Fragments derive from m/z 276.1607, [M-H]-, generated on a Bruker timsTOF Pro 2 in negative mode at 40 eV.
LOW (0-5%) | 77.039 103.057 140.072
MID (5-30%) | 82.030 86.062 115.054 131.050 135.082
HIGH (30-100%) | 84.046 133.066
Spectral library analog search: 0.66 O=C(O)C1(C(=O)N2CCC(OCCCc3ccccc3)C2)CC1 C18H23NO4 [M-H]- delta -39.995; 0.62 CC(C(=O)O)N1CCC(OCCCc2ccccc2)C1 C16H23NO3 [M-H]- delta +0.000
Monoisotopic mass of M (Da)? 277.1678
Deduce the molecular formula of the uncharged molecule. C16H23NO3
What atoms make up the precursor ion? C16H22NO3-
Identify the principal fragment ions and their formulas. 133.066 C9H9O-, 84.046 C4H6NO-, 82.030 C4H4NO-
Resolved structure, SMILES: O=C(O)CCN1CCC(OCCCc2ccccc2)C1
